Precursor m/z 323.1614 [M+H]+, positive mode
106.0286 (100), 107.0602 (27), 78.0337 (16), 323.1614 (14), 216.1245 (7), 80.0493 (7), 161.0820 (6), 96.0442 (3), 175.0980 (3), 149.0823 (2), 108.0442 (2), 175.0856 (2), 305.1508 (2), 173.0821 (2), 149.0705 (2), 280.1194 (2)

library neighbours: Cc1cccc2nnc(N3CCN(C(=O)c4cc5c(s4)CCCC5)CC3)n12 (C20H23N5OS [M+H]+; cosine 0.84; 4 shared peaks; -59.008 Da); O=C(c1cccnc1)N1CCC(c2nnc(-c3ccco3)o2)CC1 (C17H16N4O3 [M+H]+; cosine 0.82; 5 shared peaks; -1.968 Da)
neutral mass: 322.1542
candidate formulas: C17H18N6O (-0.3 ppm), C14H27FN2OS2 (-2.4 ppm), C14H24F2N2O2S (+4.6 ppm); 20 CHNOPSFCl formulas within 5 ppm
formula: C17H18N6O
fragments: 216.1245 C11H14N5+; 175.0980 C9H11N4+; 161.0820 C8H9N4+; 107.0602 C6H7N2+; 106.0286 C6H4NO+; 96.0442 C5H6NO+; 80.0493 C5H6N+; 78.0337 C5H4N+
smiles: Cc1cccc2nnc(N3CCN(C(=O)c4cccnc4)CC3)n12
name: 1-{5-METHYL-[1,2,4]TRIAZOLO[4,3-A]PYRIDIN-3-YL}-4-(PYRIDINE-3-CARBONYL)PIPERAZINE
instrument: Orbitrap ID-X
collision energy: 45% (normalized)
